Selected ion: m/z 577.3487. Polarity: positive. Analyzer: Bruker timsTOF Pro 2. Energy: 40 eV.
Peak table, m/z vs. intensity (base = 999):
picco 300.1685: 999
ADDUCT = [2M+Na]+
NEUTRAL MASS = 277.1790
FORMULA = C15H23N3O2
FRAGMENTS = 300.1685 C15H23N3NaO2+
